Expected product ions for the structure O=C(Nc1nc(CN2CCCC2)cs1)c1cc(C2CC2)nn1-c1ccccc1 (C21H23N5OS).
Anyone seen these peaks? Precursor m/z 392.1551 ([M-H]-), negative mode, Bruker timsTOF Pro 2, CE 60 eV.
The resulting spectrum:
strong (>30%): 92.051 183.093 251.092
medium (5-30%): 141.045 116.049 130.066 90.035
weak (<5%): 166.029
CCS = 276.6
